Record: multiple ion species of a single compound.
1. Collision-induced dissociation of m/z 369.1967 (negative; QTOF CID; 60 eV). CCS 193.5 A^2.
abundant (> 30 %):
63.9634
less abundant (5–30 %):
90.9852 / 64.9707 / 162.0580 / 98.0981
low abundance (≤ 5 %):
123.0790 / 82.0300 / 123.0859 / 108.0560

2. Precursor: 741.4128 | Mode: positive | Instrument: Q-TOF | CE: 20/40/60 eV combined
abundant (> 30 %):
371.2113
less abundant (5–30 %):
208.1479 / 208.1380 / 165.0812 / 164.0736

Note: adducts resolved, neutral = 370.2040 from 369.1967 as [M-H]-; 370.2028 from 741.4128 as [2M+H]+.
Q: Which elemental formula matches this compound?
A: C17H30N4O3S
Q: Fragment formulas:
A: from the [M-H]- precursor, 162.0580 C6H12NO2S-; 98.0981 C6H12N-; 90.9852 C2H3O2S-; 64.9707 HO2S-; 63.9634 O2S-
Q: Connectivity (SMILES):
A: CC(C)Cn1ncc(NC(=O)N2CCS(=O)(=O)CC(C)C2)c1C(C)C
